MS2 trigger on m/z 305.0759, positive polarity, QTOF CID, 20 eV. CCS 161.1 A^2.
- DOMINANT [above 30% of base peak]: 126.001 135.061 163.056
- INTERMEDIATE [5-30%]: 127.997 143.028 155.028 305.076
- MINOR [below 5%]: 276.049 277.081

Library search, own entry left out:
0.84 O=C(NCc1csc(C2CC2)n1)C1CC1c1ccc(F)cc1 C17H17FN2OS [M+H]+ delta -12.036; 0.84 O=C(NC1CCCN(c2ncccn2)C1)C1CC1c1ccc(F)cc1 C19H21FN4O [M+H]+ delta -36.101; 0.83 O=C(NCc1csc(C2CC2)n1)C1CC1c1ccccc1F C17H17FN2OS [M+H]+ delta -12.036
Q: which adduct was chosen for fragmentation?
[M+H-NH3]+
Possible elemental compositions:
C10H19F3NO5P (-0.4 ppm), C15H16FN3O2S (+1.4 ppm), C14H15N3O6 (-2.8 ppm); 61 CHNOPSFCl formulas within 10 ppm
State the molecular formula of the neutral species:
C15H16FN3O2S
Functional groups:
amide; benzene ring; thiazole; aryl fluoride
Can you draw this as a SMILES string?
Cc1ncsc1C(=O)NCC(Cc1ccc(F)cc1)C(N)=O
